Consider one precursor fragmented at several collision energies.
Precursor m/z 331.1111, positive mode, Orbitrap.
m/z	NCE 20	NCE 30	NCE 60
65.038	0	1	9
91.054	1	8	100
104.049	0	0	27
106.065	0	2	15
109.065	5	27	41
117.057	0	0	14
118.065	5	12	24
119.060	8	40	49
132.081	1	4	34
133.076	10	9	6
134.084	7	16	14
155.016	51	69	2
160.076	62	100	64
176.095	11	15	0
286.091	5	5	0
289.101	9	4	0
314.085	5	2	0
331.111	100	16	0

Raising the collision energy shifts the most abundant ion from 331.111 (C17H19N2O3S+) to 91.054 (C7H7+).
Question: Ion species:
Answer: [M+H]+
Question: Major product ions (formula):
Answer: 176.095 C10H12N2O+, 160.076 C10H10NO+, 155.016 C7H7O2S+, 134.084 C8H10N2+, 132.081 C9H10N+, 118.065 C8H8N+, 117.057 C8H7N+, 106.065 C7H8N+
Question: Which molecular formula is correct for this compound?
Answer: C17H18N2O3S
Question: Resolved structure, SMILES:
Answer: Cc1ccc(S(=O)(=O)NC2CC(=O)N(c3ccccc3)C2)cc1
